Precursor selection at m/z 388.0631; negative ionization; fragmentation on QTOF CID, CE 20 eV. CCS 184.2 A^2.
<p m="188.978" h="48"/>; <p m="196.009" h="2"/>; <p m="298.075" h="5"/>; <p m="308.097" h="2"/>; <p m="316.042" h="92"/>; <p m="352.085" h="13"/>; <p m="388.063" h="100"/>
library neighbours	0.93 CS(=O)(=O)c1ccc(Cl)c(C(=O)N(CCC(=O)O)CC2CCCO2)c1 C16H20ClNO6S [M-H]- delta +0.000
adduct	[M-H]-
formula	C16H20ClNO6S
fragments	352.085 C16H18NO6S-; 316.042 C13H15ClNO4S-; 188.978 C7H6ClO2S-
neutral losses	ClH (hydrogen chloride) to 352.085
smiles	CS(=O)(=O)c1ccc(Cl)c(C(=O)N(CCC(=O)O)C2CCOCC2)c1
